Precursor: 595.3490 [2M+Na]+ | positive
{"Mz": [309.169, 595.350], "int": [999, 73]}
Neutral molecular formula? C16H22N4O
Note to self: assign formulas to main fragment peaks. 309.169 C16H22N4NaO+
MS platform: Bruker timsTOF Pro 2
Collision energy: 20 eV
Collision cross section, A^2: 250.9
